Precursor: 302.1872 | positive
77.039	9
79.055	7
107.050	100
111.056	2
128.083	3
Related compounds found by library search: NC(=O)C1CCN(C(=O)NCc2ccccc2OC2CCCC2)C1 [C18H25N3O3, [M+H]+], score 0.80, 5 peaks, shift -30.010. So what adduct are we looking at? [M+H]+. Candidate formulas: C10H23N9S (+0.7 ppm), C14H24FN3O3 (-0.8 ppm), C17H23N3O2 (+3.0 ppm), C12H23F4N3O (+7.3 ppm); 16 CHNOPSFCl formulas within 10 ppm. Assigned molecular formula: C17H23N3O2. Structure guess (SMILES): c1ccc(CNc2nnc(CCC)o2)c(OC2CCCC2)c1. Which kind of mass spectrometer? Bruker timsTOF Pro 2. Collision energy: 40 eV. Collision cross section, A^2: 174.9.
